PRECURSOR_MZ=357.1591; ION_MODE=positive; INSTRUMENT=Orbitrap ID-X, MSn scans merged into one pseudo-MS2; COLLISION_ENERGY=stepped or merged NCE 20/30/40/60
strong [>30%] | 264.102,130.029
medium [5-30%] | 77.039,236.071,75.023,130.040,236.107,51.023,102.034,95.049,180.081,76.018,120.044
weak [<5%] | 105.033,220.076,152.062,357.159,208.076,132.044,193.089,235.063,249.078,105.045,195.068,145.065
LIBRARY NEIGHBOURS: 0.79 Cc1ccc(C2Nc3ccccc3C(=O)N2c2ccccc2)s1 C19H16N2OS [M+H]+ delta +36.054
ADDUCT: [M+H]+
NEUTRAL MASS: 356.1525
FORMULA: C23H20N2O2
FRAGMENTS: 264.102 C17H14NO2+, 236.107 C16H14NO+, 236.071 C15H10NO2+, 180.081 C13H10N+, 130.029 C8H4NO+, 102.034 C7H4N+, 77.039 C6H5+, 75.023 C6H3+
SMILES: CC1Cc2cc(C3Nc4ccccc4C(=O)N3c3ccccc3)ccc2O1
